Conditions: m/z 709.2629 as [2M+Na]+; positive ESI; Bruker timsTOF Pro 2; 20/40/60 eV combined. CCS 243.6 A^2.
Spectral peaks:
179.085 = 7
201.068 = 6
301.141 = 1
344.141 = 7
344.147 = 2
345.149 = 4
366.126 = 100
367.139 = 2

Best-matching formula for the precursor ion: C30H44F2N6NaO6S2+. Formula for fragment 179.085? C6H15N2O2S+. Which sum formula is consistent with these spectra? C15H22FN3O3S. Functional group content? sulfonamide, urea, benzene ring, aryl fluoride. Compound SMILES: Cc1ccc(CNC(=O)N2CCCN(S(C)(=O)=O)CC2)cc1F.
